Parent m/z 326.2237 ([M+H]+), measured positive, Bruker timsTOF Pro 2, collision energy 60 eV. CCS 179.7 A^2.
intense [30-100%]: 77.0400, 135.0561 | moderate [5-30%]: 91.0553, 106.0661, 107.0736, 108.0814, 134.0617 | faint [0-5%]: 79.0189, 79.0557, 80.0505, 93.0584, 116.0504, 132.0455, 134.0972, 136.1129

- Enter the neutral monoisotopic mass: 325.2154
- Which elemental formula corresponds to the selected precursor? C20H28N3O+
- Annotated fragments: 135.0561 C7H7N2O+, 107.0736 C7H9N+, 77.0400 C6H5+
- What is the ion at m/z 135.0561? C7H7N2O+
- What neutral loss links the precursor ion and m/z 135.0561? C13H21N
- Characteristic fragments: 77.0400 = phenyl
- Which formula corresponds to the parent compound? C20H27N3O
- Anyone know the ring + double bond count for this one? 9
- Notes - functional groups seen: amide, benzene ring, pyrazole
- SMILES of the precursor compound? CCN(C(=O)c1cc(C2CC2)n(C(C)(C)C)n1)c1ccccc1C
